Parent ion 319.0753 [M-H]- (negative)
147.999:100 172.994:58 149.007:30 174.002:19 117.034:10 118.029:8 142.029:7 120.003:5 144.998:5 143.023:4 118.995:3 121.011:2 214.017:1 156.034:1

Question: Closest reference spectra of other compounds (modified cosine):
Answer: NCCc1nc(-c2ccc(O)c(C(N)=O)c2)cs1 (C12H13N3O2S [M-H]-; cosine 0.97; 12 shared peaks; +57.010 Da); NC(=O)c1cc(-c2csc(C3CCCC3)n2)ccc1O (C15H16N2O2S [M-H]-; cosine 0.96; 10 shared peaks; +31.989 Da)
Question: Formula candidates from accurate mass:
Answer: C15H16N2O4S (-1.6 ppm), C9H21ClN2O6S (+5.3 ppm), C13H21O5PS (-6.7 ppm); 78 CHNOPSFCl formulas within 10 ppm
Question: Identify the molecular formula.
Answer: C15H16N2O4S
Question: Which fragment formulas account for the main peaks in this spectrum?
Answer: 174.002 C9H4NOS-, 172.994 C9H3NOS-, 118.029 C7H4NO-
Question: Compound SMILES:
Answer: COC(=O)CCCc1nc(-c2ccc(O)c(C(N)=O)c2)cs1
Question: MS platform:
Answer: Bruker timsTOF Pro 2
Question: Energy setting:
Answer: 60 eV
Question: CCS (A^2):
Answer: 179.0
